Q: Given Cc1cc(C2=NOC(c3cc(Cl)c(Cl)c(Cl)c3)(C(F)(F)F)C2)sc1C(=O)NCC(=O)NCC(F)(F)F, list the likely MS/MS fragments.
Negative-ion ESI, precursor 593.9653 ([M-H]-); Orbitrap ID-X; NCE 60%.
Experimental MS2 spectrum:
WEAK (0-5%): m/z 65.998 [C3NO-], 68.995 [CF3-], 76.000 [C2F2N-], 86.004 [C3HFNO-], 103.995 [C3F2NO-], 113.999, 118.011 [C4H2F2NO-], 141.010 [C5H2FN2O2-], 145.027, 153.028 [C4H4F3N2O-], 341.931
MEDIUM (5-30%): m/z 57.975, 70.996, 134.006, 136.022 [C7H6NS-], 181.023 [C5H4F3N2O2-]
STRONG (30-100%): m/z 161.017 [C5H3F2N2O2-]
